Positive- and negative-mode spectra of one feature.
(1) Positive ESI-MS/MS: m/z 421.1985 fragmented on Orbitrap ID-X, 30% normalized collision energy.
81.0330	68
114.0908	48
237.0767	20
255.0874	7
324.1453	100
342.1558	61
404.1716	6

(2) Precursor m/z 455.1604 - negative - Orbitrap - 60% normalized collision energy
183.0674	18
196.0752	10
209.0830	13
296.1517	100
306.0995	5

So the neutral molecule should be 420.1912 from 421.1985 as [M+H]+, 420.1910 from 455.1604 as [M+Cl]-.
FORMULA	C22H24N6O3
FRAGMENTS	from the [M+H]+ precursor, 404.1716 C22H22N5O3+, 324.1453 C17H18N5O2+, 237.0767 C13H9N4O+, 114.0908 C6H12NO+, 81.0330 C5H5O+
SMILES	Nc1c(C(=O)NCc2ccco2)c2nc3ccccc3nc2n1CCN1CCOCC1
